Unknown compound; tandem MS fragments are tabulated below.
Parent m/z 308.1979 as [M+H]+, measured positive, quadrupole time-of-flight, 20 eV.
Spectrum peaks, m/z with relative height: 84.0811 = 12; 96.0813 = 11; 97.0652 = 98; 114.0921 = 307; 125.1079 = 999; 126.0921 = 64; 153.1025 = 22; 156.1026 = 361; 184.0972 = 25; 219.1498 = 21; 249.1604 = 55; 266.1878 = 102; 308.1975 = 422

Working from [M+H]+: M = 308.1979 - 1.0073 = 307.1906 Da.
Mass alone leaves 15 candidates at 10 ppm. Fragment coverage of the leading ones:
C16H25N3O3 +3.4 ppm, 100%
C10H26N7O2P +6.7 ppm, 100%
C9H22FN9O2 +8.4 ppm, 100%
Fragment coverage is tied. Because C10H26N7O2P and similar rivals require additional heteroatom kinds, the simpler C16H25N3O3 is chosen (+3.4 ppm; RDBE 6).
Consistent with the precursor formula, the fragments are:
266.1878 C14H24N3O2+, loss of ketene (C2H2O)
249.1604 C14H21N2O2+, loss of C2H5NO
156.1026 C8H14NO2+, loss of C8H12N2O
126.0921 C7H12NO+, loss of C9H14N2O2
125.1079 C7H13N2+, loss of C9H13NO3
114.0921 C6H12NO+, loss of C10H14N2O2
97.0652 C6H9O+, loss of C10H17N3O2
Observed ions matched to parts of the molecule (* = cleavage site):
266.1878 *NC(c1nc(C2CCCCC2)no1)C1CCOCC1
249.1604 *C(c1nc(C2CCCCC2)no1)C1CCOCC1
156.1026 *C(NC(C)=O)C1CCOCC1
114.0921 *NC(*)C1CCOCC1
With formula C16H25N3O3, the structure that explains the spectrum is CC(=O)NC(c1nc(C2CCCCC2)no1)C1CCOCC1.
